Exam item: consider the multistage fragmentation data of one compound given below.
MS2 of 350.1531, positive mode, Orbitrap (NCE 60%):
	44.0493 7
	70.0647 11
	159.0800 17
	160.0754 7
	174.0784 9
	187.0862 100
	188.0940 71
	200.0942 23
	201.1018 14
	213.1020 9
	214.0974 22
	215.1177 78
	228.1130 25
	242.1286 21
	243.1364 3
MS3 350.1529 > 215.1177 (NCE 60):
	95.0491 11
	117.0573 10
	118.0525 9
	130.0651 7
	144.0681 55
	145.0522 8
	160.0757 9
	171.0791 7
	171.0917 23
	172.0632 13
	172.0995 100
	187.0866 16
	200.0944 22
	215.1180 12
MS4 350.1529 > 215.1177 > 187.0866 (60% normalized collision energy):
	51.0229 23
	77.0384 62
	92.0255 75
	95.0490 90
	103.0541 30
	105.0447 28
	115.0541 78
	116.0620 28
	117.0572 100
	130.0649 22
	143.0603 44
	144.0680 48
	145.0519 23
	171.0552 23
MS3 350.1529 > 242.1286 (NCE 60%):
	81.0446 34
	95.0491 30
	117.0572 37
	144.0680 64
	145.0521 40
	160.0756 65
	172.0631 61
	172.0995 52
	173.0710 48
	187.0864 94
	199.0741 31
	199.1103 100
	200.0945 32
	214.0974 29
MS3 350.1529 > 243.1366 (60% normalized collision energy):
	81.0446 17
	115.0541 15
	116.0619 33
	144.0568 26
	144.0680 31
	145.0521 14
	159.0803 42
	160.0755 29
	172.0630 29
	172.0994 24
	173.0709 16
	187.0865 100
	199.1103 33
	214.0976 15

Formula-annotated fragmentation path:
C17H24N3O3S+ -(C4H9NO2S)-> C13H15N2O+ -(C2H4)-> C11H11N2O+
C17H24N3O3S+ -(C3H8O2S)-> C14H16N3O+
C17H24N3O3S+ -(C3H7O2S)-> C14H17N3O+
{"adduct": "[M+H]+", "formula": "C17H23N3O3S", "smiles": "CCCS(=O)(=O)N1CCCn2nc(-c3cccc(OC)c3)cc2C1", "name": "2-(3-METHOXYPHENYL)-5-(PROPANE-1-SULFONYL)-4H,5H,6H,7H,8H-PYRAZOLO[1,5-A][1,4]DIAZEPINE"}
